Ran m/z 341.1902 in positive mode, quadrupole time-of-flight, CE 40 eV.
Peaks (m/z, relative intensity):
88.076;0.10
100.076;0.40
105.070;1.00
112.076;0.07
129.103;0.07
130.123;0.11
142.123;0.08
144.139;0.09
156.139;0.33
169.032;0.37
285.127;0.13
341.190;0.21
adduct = [M+H]+
neutral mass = 340.1821
precursor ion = C17H29N2O3S+
fragments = 285.127 C13H21N2O3S+, 169.032 C8H9O2S+, 156.139 C9H18NO+, 144.139 C8H18NO+, 130.123 C7H16NO+, 105.070 C8H9+, 100.076 C5H10NO+, 88.076 C4H10NO+
neutral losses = C4H8 (butene) to 285.127
diagnostic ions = 100.076 = methylene-morpholinium
formula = C17H28N2O3S
rdbe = 5
groups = tertiary amine; sulfonamide; benzene ring; morpholine
smiles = Cc1ccc(S(=O)(=O)NCC2CN(CC(C)C)CCO2)cc1C
